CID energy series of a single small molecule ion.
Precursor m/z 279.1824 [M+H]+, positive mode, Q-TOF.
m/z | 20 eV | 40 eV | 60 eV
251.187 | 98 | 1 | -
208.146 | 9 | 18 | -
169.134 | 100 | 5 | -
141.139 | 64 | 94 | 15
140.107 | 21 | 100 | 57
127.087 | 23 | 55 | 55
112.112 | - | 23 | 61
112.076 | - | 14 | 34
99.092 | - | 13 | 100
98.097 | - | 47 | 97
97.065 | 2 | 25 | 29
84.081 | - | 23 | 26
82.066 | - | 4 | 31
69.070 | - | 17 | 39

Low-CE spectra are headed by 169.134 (C9H17N2O+); high-CE spectra are headed by 99.092 (C5H11N2+).
Q: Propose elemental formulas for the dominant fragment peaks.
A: 251.187 C13H23N4O+; 208.146 C11H18N3O+; 169.134 C9H17N2O+; 141.139 C8H17N2+; 140.107 C8H14NO+; 127.087 C6H11N2O+; 112.112 C7H14N+; 112.076 C6H10NO+
Q: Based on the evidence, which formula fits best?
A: C14H22N4O2
Q: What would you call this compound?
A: 4-[(5-cyclopropyl-1,2,4-oxadiazol-3-yl)methyl]-3-methyl-3-propylpiperazin-2-one
Q: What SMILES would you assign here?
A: CCCC1(C)C(=O)NCCN1Cc1noc(C2CC2)n1
